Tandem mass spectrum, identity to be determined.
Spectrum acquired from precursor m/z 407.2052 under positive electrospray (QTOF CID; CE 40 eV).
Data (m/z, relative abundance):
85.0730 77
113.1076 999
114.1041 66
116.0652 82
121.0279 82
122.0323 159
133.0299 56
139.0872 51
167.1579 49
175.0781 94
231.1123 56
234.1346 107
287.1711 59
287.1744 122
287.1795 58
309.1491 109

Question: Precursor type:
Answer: [M+Na]+
Question: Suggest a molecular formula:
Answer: C21H28N4O3
Question: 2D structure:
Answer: CCc1noc(C(C)N2CCN(C(=O)c3ccccc3OCC3CC3)CC2)n1
